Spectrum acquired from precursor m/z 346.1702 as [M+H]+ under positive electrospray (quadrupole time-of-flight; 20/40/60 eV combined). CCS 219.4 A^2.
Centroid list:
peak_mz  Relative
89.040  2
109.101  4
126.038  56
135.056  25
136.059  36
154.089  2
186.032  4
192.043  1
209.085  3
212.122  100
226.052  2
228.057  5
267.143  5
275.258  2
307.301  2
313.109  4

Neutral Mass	345.1623
Precursor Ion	C17H24N5OS+
Fragments	313.109 C16H17N4OS+, 135.056 C7H7N2O+
Formula	C17H23N5OS
Rdbe	9
Groups	tertiary amine, urea, pyridine, piperazine, thiazole
Smiles	N1(C(=O)Nc2ccncc2C)CCN(Cc2csc(CC)n2)CC1
